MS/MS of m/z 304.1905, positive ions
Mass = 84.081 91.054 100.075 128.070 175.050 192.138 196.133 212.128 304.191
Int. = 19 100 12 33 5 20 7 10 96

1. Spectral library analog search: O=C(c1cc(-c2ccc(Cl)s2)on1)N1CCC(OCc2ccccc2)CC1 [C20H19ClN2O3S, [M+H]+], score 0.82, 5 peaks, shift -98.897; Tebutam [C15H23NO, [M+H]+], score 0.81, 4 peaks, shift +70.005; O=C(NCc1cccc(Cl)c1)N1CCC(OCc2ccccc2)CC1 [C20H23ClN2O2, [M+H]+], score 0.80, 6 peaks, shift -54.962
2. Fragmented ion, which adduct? [M+H]+
3. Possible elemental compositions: C16H27F2NS (0.0 ppm), C18H25NO3 (-0.7 ppm), C13H26ClN5O (+2.1 ppm), C11H25N7OS (-3.0 ppm), C11H22FN7O2 (+4.4 ppm); 9 CHNOPSFCl formulas within 5 ppm
4. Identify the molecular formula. C18H25NO3
5. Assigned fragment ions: 192.138 C12H18NO+; 128.070 C6H10NO2+; 91.054 C7H7+
6. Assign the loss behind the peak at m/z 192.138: C6H8O2
7. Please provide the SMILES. O=C(C1CCCOC1)N1CCC(OCc2ccccc2)CC1
8. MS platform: Orbitrap ID-X
9. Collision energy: NCE 20%
